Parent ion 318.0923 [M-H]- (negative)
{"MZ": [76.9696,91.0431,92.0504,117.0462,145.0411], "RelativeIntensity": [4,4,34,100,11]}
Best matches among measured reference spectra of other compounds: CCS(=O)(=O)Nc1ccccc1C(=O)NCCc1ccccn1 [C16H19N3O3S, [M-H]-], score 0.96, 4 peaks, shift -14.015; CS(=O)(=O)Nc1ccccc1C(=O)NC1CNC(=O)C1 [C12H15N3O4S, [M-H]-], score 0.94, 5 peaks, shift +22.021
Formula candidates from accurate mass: C8H23ClN5O2PS (-0.9 ppm), C15H17N3O3S (+1.6 ppm), C12H21ClF3NOS (+3.5 ppm), C12H16ClF2N5O (-4.9 ppm), C15H20ClF2NS (+7.1 ppm); 59 CHNOPSFCl formulas within 10 ppm
Anyone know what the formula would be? C15H17N3O3S
Can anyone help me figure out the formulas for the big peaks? 145.0411 C8H5N2O-, 117.0462 C7H5N2-, 92.0504 C6H6N-
Detected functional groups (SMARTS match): amide, aniline nitrogen, sulfonamide, benzene ring, pyridine
Best-matching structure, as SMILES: CS(=O)(=O)Nc1ccccc1C(=O)NCCc1ccccn1
Instrument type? Bruker timsTOF Pro 2
Collision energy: 60 eV
CCS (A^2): 170.6
